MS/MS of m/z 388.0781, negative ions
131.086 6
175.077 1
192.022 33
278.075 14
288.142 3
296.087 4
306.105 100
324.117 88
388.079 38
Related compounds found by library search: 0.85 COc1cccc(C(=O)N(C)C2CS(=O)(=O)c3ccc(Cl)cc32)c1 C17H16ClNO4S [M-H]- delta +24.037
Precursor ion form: [M-H]-
What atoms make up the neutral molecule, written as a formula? C20H20ClNO3S
How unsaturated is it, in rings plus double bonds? 11
SMILES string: CN(C(=O)c1ccc(C2CCC2)cc1)C1CS(=O)(=O)c2ccc(Cl)cc21
Identify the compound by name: N-(5-chloro-1,1-dioxo-2,3-dihydro-1lambda6-benzothiophen-3-yl)-4-cyclobutyl-N-methylbenzamide
Instrument: Bruker timsTOF Pro 2
Energy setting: 20 eV
CCS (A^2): 185.3
